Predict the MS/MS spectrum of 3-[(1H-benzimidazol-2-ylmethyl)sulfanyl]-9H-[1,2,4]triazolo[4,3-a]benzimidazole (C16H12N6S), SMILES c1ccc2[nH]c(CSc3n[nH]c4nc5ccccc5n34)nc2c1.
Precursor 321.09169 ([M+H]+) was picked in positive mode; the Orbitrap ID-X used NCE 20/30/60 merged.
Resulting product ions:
big peaks (above 30% of base peak): 131.06019 [C8H7N2+] / 159.06644 [C8H7N4+] / 321.09163 [C16H13N6S+]
mid-size peaks (5-30%): 104.04918 / 132.05534 / 163.03238 [C8H7N2S+] / 191.03855 [C8H7N4S+] / 263.11666
small peaks (below 5%): 132.06798 [C8H8N2+] / 133.06323 / 288.11210
